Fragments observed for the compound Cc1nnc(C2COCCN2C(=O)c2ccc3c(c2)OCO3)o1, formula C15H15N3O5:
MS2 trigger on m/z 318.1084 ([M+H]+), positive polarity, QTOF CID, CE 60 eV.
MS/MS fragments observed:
# Dominant (> 30 %)
121.0292,149.0243
# Intermediate (5–30 %)
65.0388
